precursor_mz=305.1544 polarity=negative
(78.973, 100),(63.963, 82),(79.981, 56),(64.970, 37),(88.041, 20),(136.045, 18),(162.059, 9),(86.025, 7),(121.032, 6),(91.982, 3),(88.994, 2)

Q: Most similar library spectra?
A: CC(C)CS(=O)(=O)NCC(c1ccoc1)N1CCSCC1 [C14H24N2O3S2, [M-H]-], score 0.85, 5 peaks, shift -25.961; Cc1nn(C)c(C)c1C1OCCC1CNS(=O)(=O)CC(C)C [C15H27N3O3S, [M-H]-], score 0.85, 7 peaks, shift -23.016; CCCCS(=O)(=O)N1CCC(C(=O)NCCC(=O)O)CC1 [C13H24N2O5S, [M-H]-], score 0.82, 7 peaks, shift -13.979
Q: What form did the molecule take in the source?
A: [M-H]-
Q: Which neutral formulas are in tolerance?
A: C13H23F5O2 (-0.5 ppm), C13H26N2O4S (+1.1 ppm), C13H24ClFN4O (-1.9 ppm), C19H21F3 (+7.0 ppm), C13H23FN2O5 (+8.4 ppm); 25 CHNOPSFCl formulas within 10 ppm
Q: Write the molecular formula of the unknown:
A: C13H26N2O4S
Q: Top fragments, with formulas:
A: 79.981 H2NO2S-; 78.973 HNO2S-; 63.963 O2S-
Q: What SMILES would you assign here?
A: CCCCS(=O)(=O)N1CCCC(N(C)CC(=O)O)CC1
Q: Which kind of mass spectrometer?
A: Bruker timsTOF Pro 2
Q: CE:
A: 60 eV
Q: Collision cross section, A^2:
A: 169.3
